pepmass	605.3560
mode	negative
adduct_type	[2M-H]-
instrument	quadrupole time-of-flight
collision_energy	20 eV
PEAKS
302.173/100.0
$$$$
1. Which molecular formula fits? C14H21N7O
